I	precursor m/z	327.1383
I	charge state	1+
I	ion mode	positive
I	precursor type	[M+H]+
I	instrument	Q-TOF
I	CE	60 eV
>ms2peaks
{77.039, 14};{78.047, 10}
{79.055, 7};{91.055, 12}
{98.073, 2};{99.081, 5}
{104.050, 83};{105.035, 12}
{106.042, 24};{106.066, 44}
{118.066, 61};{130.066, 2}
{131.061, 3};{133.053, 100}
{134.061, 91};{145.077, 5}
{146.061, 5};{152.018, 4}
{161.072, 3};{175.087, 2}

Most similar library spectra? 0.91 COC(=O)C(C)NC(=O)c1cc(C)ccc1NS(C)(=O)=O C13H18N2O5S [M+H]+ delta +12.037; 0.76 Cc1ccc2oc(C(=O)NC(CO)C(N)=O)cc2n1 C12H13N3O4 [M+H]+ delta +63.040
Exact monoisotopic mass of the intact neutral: 326.1300
Which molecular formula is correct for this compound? C15H22N2O4S
Ion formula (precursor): C15H23N2O4S+
Which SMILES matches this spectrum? Cc1ccc(NS(C)(=O)=O)c(C(=O)NC(C)C2CCCO2)c1
